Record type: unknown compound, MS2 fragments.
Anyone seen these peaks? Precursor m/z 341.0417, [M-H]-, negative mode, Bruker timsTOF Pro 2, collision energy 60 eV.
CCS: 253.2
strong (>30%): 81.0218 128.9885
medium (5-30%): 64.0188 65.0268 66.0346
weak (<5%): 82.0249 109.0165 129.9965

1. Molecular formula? C14H12F2N2O4S
2. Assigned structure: O=C(O)c1cc(S(=O)(=O)N2Cc3ccccc3C(F)(F)C2)c[nH]1
